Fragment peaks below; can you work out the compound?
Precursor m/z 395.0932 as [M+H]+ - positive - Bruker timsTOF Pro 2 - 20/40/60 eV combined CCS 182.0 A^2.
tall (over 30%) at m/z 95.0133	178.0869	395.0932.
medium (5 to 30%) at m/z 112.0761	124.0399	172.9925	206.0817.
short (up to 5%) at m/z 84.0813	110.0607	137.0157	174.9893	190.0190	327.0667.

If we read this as [M+H]+, the neutral should be 395.0932 - 1.0073 = 394.0859 Da.
Note: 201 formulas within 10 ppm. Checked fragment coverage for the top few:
C15H15FN6O4S -0.1 ppm, 100%
C12H20Cl2N8OS +0.4 ppm, 100%
C19H20Cl2N2O3 +2.1 ppm, 100%
Tie-break: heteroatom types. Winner C19H20Cl2N2O3 (+2.1 ppm, RDBE 10); runner-up C15H15FN6O4S needs more element kinds.
The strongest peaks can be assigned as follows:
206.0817 C11H12NO3+, loss of C8H9Cl2N
178.0869 C10H12NO2+, loss of C9H9Cl2NO
172.9925 C8H7Cl2+, loss of C11H14N2O3
124.0399 C6H6NO2+, loss of C13H15Cl2NO
112.0761 C6H10NO+, loss of C13H11Cl2NO2
95.0133 C5H3O2+, loss of C14H18Cl2N2O
Which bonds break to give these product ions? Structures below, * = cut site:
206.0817 *C(=O)C1CCN(C(=O)c2ccco2)CC1
178.0869 *C1CCN(C(=O)c2ccco2)CC1
172.9925 *CCc1ccc(Cl)cc1Cl
95.0133 *C(=O)c1ccco1
Candidate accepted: C1CC(C(=O)NCCc2ccc(Cl)cc2Cl)CCN1C(=O)c1ccco1, C19H20Cl2N2O3.
